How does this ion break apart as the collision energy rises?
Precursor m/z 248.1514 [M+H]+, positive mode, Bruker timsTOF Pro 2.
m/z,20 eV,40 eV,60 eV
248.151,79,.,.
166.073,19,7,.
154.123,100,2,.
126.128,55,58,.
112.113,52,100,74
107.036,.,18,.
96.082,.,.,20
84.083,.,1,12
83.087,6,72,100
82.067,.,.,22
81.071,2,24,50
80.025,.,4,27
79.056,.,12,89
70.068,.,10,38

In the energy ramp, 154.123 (C9H16NO+) starts as the base peak and 83.087 (C6H11+) ends as it.
{"fragments": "166.073 C6H8N5O+; 154.123 C9H16NO+; 126.128 C8H16N+; 112.113 C7H14N+; 107.036 C4H3N4+; 96.082 C6H10N+; 83.087 C6H11+; 81.071 C6H9+", "formula": "C12H17N5O", "smiles": "CN(C(=O)Cn1cnc(C#N)n1)C1CCCCC1"}
